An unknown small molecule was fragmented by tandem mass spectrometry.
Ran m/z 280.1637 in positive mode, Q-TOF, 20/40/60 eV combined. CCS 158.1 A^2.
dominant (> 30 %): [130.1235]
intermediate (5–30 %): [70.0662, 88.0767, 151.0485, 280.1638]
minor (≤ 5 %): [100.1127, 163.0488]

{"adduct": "[M+H]+", "precursor_ion": "C12H21F3N3O+", "formula": "C12H20F3N3O", "smiles": "CC(O)CN(Cc1nccn1CC(F)(F)F)C(C)C", "name": "1-[(propan-2-yl)({[1-(2,2,2-trifluoroethyl)-1H-imidazol-2-yl]methyl})amino]propan-2-ol"}
